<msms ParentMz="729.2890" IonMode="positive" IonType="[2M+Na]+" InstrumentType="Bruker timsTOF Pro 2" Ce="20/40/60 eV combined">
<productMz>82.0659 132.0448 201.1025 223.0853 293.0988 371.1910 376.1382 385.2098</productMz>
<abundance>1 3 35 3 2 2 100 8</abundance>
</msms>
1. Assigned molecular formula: C18H19N5O3
2. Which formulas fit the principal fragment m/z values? 376.1382 C18H19N5NaO3+; 223.0853 C12H12N2NaO+; 201.1025 C12H13N2O+
3. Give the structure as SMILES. O=C(NC1CC1)c1noc(C2CCCN2Cc2nc3ccccc3o2)n1
